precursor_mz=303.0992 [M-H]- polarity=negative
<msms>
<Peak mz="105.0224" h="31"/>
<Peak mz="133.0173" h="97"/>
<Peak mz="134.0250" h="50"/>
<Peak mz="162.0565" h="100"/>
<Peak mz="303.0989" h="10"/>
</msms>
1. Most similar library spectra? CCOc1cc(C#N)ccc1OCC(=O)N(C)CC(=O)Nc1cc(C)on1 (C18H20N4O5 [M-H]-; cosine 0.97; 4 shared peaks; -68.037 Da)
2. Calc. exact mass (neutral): 304.1059
3. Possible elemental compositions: C15H16N2O5 (+1.8 ppm), C10H17ClF4N4 (-4.3 ppm), C10H22FO7P (-7.4 ppm), C14H19F2O3P (+8.2 ppm), C10H22F2N2O2S2 (-8.5 ppm); 49 CHNOPSFCl formulas within 10 ppm
4. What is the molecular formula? C15H16N2O5
5. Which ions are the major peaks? 162.0565 C9H8NO2-, 134.0250 C7H4NO2-, 133.0173 C7H3NO2-
6. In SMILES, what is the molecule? CCOc1cc(C#N)ccc1OC1CCN(CC(=O)O)C1=O
7. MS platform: Bruker timsTOF Pro 2
8. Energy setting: stepped 20/40/60 eV
9. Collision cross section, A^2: 174.2
